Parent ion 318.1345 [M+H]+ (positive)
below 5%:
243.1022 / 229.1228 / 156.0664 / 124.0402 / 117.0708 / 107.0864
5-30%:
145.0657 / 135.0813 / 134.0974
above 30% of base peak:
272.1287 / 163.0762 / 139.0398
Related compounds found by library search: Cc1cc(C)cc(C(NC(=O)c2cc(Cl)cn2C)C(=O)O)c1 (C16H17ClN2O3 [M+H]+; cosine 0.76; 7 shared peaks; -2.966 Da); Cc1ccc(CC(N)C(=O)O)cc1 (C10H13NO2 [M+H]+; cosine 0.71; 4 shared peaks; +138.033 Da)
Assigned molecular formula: C17H19NO5
Structural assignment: COCc1ccc(C(=O)NC(C(=O)O)c2cccc(C)c2C)o1
MS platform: Bruker timsTOF Pro 2
Which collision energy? 20 eV
Collision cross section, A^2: 258.5
